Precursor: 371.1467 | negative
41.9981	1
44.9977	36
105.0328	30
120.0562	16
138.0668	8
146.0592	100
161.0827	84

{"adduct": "[M+HCOO]-", "candidate_formulas": "C16H18N6O2 (-1.9 ppm), C14H27ClO6 (-3.4 ppm), C16H20F6 (+4.8 ppm); 25 CHNOPSFCl formulas within 5 ppm", "formula": "C16H18N6O2", "rdbe": "11", "groups": "methoxy; urea; pyridine; pyrazole", "smiles": "COc1ncccc1CNC(=O)Nc1cnc2c(c1)c(C)nn2C", "instrument": "Orbitrap ID-X", "collision_energy": "NCE 60"}
